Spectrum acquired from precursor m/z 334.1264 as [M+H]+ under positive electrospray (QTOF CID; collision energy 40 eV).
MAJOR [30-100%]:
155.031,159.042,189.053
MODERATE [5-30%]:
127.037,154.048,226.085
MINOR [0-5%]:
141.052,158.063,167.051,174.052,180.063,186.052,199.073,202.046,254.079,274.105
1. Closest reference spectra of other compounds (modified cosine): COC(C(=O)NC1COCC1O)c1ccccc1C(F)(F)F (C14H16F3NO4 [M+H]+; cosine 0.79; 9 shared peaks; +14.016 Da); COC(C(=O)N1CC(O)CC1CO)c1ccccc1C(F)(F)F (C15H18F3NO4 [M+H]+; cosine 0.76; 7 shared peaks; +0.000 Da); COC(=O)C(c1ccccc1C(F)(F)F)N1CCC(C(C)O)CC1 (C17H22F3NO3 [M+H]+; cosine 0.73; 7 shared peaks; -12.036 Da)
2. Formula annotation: C15H18F3NO4
3. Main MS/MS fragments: 274.105 C13H15F3NO2+, 254.079 C13H11F3NO+, 226.085 C14H12NO2+, 189.053 C9H8F3O+, 159.042 C8H6F3+
4. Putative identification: rac-N-[(3R,4R)-4-hydroxyoxan-3-yl]-2-methoxy-2-[2-(trifluoromethyl)phenyl]acetamide
5. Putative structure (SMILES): COC(C(=O)NC1COCCC1O)c1ccccc1C(F)(F)F
